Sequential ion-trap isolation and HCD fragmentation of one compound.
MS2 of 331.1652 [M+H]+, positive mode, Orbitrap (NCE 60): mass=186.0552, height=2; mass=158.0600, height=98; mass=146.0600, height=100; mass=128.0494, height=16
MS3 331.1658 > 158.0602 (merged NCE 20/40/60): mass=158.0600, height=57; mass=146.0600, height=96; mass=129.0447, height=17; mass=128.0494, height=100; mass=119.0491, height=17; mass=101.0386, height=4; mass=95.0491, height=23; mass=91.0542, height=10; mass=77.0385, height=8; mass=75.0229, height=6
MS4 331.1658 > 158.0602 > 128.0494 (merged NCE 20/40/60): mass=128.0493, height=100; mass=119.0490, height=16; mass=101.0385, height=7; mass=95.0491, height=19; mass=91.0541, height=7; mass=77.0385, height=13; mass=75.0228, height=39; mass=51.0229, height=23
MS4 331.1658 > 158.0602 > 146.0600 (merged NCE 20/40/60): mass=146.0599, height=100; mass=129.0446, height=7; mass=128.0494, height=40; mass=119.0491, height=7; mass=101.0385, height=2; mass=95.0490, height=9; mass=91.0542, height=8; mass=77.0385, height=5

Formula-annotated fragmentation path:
C18H23N2O4+ -(C8H15NO3)-> C10H8NO+ -(CH2O)-> C9H6N+
C18H23N2O4+ -(C8H15NO3)-> C10H8NO+ -(C)-> C9H8NO+
Molecular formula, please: C18H22N2O4. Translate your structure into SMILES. CCC(CC)(NC(=O)Cn1ccc2ccccc2c1=O)C(=O)OC.
